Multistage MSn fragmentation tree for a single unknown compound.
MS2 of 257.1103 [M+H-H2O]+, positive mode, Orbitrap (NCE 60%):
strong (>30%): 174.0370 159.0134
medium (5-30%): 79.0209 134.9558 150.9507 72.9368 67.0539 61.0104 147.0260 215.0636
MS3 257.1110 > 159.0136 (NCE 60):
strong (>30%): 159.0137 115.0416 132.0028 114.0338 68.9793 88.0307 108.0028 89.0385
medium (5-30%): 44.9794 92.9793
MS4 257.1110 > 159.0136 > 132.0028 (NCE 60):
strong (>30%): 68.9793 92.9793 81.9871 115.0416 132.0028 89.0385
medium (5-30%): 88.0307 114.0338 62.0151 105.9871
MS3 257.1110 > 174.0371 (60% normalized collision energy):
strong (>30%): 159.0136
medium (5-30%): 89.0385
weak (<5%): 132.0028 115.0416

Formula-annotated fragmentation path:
C15H17N2S+ -(C6H12N)-> C9H5NS+ -(CHN)-> C8H4S+
C15H17N2S+ -(C5H9N)-> C10H8NS+
Which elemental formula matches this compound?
C15H18N2OS
SMILES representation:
s1c(C(=O)N(C)C(CN)C2CC2)cc2ccccc12
